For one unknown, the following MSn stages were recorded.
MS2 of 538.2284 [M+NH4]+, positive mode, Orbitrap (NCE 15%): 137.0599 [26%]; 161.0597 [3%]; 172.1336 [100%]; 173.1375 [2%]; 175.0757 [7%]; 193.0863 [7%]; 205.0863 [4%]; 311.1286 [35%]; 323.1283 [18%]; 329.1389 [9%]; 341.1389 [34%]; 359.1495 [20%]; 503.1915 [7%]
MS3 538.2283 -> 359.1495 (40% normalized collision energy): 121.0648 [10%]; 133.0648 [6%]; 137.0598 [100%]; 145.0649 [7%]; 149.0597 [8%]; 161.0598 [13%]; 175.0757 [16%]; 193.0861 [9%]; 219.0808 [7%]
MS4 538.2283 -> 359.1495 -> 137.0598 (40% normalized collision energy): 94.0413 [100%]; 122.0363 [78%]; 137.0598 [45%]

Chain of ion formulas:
C26H36NO11+ -(C6H13NO5)-> C20H23O6+ -(C12H14O4)-> C8H9O2+
formula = C26H32O11
class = Phenylpropanoids and polyketides / 2-arylbenzofuran flavonoids
np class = Shikimates and Phenylpropanoids > Lignans > Neolignans
smiles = COc1cc(C2Oc3c(OC)cc(C=CCO)cc3C2CO)ccc1OC1OC(CO)C(O)C(O)C1O
name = Dehydrodiconiferyl alcohol 4-O-beta-D-glucopyranoside
